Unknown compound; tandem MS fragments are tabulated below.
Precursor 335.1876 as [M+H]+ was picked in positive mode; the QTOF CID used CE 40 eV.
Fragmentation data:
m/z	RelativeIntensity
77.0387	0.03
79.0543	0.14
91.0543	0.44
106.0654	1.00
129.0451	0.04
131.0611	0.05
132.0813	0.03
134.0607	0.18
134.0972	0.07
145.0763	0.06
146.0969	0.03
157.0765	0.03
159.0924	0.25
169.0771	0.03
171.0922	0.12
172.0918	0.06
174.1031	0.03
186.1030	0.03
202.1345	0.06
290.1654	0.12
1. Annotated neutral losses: CH3NO (formamide (or NH3 + CO)) to 290.1654
2. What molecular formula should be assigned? C20H22N4O
3. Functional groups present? amide, tertiary amine, aniline nitrogen, nitrile, benzene ring
4. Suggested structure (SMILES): C1CN(c2ccc(C#N)cc2)CCN(C(C(N)=O)c2ccccc2)C1
5. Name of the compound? 2-[4-(4-cyanophenyl)-1,4-diazepan-1-yl]-2-phenylacetamide
